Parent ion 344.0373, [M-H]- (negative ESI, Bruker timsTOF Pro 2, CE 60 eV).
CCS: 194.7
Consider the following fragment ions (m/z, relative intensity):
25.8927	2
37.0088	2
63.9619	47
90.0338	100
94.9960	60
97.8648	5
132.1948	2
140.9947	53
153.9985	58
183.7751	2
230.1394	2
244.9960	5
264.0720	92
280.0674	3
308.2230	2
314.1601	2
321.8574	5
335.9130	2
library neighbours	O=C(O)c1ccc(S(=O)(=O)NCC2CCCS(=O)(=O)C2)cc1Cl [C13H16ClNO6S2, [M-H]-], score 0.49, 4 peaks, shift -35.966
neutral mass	345.0438
formula	C14H16ClNO5S
fragments	264.0720 C13H14NO3S-; 153.9985 C6H4NO2S-; 63.9619 O2S-
smiles	O=C(O)c1ccc(S(=O)(=O)NC2CCOC2C2CC2)cc1Cl
